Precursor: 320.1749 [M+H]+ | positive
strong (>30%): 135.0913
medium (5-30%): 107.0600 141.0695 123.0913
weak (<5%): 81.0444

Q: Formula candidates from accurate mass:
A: C15H21F4N3 (+1.5 ppm), C12H22F5N3O (-2.1 ppm), C20H21N3O (-2.6 ppm), C14H26ClN3O3 (+4.2 ppm); 11 CHNOPSFCl formulas within 5 ppm
Q: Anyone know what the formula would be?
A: C20H21N3O
Q: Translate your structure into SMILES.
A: c1ccc(CC(=O)NCc2cnn3c2CCCC3)c2ccccc12
Q: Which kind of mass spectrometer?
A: Orbitrap ID-X
Q: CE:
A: NCE 60%
